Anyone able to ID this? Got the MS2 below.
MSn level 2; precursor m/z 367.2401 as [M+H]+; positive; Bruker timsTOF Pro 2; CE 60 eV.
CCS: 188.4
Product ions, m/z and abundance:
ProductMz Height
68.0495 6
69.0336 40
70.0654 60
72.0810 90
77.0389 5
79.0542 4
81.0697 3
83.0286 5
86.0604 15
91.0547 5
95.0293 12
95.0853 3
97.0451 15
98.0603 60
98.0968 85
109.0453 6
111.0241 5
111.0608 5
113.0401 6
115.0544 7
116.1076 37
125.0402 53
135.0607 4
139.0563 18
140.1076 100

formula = C20H31FN2O3
smiles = CC1CN(C(C)(C)CNC(=O)CCCOc2ccccc2F)CC(C)O1
